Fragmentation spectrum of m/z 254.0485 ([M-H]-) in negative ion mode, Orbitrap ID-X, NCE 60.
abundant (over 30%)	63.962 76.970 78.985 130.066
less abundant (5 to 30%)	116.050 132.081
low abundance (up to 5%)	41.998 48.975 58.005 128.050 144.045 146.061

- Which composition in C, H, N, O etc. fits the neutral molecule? C11H13NO4S
- Inferred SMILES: CS(=O)(=O)N1CC(CC(=O)O)c2ccccc21
